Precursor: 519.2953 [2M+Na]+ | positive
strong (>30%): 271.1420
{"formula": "C14H20N2O2", "fragments": "271.1420 C14H20N2NaO2+", "instrument": "Bruker timsTOF Pro 2", "collision_energy": "40 eV", "ccs": "225.0"}
